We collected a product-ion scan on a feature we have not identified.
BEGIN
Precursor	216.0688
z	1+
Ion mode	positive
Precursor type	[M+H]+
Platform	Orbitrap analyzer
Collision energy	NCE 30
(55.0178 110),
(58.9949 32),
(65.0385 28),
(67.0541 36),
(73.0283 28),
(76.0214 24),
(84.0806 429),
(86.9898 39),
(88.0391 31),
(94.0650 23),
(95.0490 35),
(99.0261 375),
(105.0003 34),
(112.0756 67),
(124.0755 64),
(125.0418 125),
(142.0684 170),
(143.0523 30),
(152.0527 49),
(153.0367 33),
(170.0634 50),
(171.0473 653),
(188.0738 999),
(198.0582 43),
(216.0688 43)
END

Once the [M+H]+ adduct is accounted for, M = 216.0688 - 1.0073 = 215.0615 Da.
A 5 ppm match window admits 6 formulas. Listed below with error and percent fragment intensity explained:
C9H13NO3S -0.4 ppm, 100%
C7H15F2NS2 +0.6 ppm, 14%
C7H7F2N5O -1.6 ppm, 55%
C6H11F2NO5 +4.6 ppm, 14%
C9H11ClFN3 -4.8 ppm, 15%
m/z 84.0806 -> C5H10N+ (from C9H13NO3S); no match within C7H7F2N5O.
The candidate C9H13NO3S wins on explained fragment intensity; error -0.4 ppm, RDBE 4.
Peak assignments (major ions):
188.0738 C8H14NO2S+, loss of carbon monoxide (CO)
171.0473 C8H11O2S+, loss of formamide (or NH3 + CO) (CH3NO)
142.0684 C7H12NS+, loss of C2H2O3
125.0418 C7H9S+, loss of C2H5NO3
124.0755 C7H10NO+, loss of C2H4O2S
112.0756 C6H10NO+, loss of C3H4O2S
99.0261 C5H7S+, loss of C4H7NO3
84.0806 C5H10N+, loss of C4H4O3S
55.0178 C3H3O+, loss of C6H11NO2S
The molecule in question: (8S)-10-OXO-6-THIA-9-AZASPIRO[4.5]DECANE-8-CARBOXYLIC ACID (C9H13NO3S), SMILES O=C(O)C1CSC2(CCCC2)C(=O)N1.
